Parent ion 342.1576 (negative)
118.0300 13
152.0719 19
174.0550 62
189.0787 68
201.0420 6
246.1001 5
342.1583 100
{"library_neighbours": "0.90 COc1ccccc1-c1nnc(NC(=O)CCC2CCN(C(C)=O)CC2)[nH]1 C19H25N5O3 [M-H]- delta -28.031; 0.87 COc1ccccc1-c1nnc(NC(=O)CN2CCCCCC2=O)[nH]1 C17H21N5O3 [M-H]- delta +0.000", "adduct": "[M-H]-", "formula": "C17H21N5O3", "fragments": "246.1001 C11H12N5O2-, 201.0420 C9H5N4O2-, 189.0787 C9H9N4O-, 152.0719 C8H10NO2-", "groups": "amide, methoxy, benzene ring", "name": "2-(cyclopentylformamido)-N-[5-(2-methoxyphenyl)-4H-1,2,4-triazol-3-yl]acetamide", "smiles": "COc1ccccc1-c1nnc(NC(=O)CNC(=O)C2CCCC2)[nH]1", "instrument": "Bruker timsTOF Pro 2", "collision_energy": "stepped 20/40/60 eV", "ccs": "192.1"}
